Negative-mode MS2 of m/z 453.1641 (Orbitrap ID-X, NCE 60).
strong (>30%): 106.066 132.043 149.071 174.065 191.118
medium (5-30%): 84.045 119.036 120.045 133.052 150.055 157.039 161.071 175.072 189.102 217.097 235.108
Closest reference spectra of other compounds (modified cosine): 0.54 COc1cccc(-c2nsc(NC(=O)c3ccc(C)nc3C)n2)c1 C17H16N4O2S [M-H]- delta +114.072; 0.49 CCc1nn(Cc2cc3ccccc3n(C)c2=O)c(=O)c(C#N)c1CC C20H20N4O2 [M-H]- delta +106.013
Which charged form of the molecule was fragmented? [M-H]-
Deduce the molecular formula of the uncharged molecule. C20H22N8O5
Report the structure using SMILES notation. CN(Cc1cnc2nc(N)nc(N)c2n1)c1ccc(C(=O)NC(CCC(=O)O)C(=O)O)cc1
Identify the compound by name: methotrexate
